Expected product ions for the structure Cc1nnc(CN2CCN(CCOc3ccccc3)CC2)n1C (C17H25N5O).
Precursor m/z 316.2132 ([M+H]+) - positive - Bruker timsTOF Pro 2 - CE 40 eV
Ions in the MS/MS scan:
5-30%: 70.066; 82.065; 101.108; 111.092; 119.050; 125.108; 204.127. above 30% of base peak: 98.084; 126.116; 176.108; 219.150.
